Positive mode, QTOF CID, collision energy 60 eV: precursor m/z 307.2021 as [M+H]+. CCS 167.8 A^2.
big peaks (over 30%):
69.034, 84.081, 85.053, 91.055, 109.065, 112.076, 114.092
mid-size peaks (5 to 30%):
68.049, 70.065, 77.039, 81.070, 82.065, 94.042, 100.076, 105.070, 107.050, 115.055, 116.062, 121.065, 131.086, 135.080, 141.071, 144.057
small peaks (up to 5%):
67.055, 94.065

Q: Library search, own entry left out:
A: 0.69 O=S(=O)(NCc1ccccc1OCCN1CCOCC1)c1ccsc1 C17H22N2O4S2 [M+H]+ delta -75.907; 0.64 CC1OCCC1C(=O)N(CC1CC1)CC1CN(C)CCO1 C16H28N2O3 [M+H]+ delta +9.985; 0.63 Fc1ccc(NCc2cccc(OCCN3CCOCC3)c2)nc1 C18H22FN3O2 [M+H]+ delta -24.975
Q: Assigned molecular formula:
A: C17H26N2O3
Q: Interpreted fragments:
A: 114.092 C6H12NO+, 85.053 C4H7NO+, 69.034 C4H5O+
Q: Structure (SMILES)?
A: Cc1ccccc1OCCCC(=O)NCCN1CCOCC1
